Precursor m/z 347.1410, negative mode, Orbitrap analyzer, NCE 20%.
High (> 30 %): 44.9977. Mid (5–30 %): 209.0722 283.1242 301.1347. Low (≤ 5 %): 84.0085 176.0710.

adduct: [M+HCOO]-
candidate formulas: C7H17F3N8O2 (+0.5 ppm), C17H19FN2O2 (-0.9 ppm), C8H21F2N6O2P (-1.2 ppm), C12H19F5N2O (+3.5 ppm), C12H22F4N2S (-3.9 ppm); 16 CHNOPSFCl formulas within 5 ppm
formula: C17H19FN2O2
fragments: 301.1347 C17H18FN2O2-, 283.1242 C17H16FN2O-, 84.0085 C3H2NO2-
smiles: O=C(NCc1ccc(F)cc1)NCC(O)Cc1ccccc1
